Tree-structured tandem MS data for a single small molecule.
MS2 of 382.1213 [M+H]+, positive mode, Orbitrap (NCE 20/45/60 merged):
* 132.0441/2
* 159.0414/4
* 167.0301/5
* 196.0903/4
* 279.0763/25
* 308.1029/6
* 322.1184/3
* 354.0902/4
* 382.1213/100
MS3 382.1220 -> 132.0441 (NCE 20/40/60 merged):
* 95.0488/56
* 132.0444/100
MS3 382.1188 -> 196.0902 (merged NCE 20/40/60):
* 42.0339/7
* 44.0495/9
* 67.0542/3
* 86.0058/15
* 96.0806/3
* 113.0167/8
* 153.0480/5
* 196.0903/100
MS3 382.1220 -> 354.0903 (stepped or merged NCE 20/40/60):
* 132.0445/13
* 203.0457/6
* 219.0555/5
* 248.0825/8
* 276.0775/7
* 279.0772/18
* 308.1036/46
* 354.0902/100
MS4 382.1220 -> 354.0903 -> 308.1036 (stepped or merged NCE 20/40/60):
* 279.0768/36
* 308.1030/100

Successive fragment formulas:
C20H20N3O3S+ -(C2H4)-> C18H16N3O3S+ -(CH2S)-> C17H14N3O3+
Question: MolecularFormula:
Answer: C20H19N3O3S
Question: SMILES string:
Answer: COC(=O)c1ccc2c(=O)n(-c3ccccc3)c(N3CCSCC3)nc2c1
